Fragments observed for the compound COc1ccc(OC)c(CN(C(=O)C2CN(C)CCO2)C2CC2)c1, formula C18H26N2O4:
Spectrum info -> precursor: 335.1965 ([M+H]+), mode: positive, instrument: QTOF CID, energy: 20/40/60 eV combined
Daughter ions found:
```text
pk 77.040 7 <C6H5+>
pk 78.047 4 <C6H6+>
pk 91.055 21 <C7H7+>
pk 106.042 3 <C7H6O+>
pk 121.066 56 <C8H9O+>
pk 123.081 9 <C8H11O+>
pk 151.076 100 <C9H11O2+>
pk 335.197 17 <C18H27N2O4+>
```
